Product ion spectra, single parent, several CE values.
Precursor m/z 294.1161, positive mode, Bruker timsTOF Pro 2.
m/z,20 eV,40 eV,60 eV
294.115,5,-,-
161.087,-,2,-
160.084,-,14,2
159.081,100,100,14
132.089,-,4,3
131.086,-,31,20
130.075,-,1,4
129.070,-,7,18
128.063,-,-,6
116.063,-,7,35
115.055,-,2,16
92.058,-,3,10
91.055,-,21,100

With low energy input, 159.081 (C11H11O+) is the prominent product ion; with high energy input, 91.055 (C7H7+) is.
Precursor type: [M+H]+
What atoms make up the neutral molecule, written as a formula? C15H19NO3S
Proposed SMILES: O=C(c1ccc2c(c1)CCCC2)N1CCS(=O)(=O)CC1
